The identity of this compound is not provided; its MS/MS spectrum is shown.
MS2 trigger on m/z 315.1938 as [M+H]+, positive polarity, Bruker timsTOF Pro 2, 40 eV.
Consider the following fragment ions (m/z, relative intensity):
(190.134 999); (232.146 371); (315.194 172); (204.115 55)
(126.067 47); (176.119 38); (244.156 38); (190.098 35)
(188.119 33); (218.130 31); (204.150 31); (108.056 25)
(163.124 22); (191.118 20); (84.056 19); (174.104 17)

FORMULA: C16H22N6O
SMILES: Cn1cnnc1C1CN(c2ncnc3c2CCCCC3)CCO1
NAME: 4-{5H,6H,7H,8H,9H-cyclohepta[d]pyrimidin-4-yl}-2-(4-methyl-4H-1,2,4-triazol-3-yl)morpholine
